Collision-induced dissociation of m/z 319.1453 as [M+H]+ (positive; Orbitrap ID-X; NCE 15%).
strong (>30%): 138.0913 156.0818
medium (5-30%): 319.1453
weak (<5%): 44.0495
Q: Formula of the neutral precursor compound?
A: C17H19FN2O3
Q: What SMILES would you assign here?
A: COc1ccc(C)cc1NC(=O)NCCOc1ccc(F)cc1
